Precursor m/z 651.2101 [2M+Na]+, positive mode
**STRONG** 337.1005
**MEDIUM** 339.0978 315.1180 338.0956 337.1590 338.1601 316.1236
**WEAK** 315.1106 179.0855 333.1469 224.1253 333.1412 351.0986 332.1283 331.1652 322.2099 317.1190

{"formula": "C14H19FN2O3S", "smiles": "CCN(CC)S(=O)(=O)CC(=O)N1CCc2cccc(F)c21", "instrument": "Bruker timsTOF Pro 2", "collision_energy": "20 eV", "ccs": "241.5"}
